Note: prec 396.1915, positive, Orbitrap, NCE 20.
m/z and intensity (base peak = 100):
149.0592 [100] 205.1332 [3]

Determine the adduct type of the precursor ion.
[M+H]+
Write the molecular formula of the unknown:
C22H25N3O4
Structure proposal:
O=C(NCc1ccc2c(c1)OCCO2)NC1CCN(C(=O)c2ccccc2)CC1
